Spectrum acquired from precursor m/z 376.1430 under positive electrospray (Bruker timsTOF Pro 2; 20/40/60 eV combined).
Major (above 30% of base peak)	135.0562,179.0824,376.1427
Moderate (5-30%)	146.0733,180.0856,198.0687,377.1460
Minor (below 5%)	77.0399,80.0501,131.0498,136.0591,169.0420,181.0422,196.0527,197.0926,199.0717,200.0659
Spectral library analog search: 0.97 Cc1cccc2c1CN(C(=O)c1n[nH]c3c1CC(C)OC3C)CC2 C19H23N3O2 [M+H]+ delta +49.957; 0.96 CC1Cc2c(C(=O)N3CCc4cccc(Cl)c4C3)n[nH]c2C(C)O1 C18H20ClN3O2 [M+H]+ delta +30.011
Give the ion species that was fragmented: [M+H]+
Exact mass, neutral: 375.1350
Anyone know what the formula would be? C19H22ClN3O3
Give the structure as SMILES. COc1cc2c(cc1Cl)CN(C(=O)c1n[nH]c3c1CC(C)OC3C)CC2
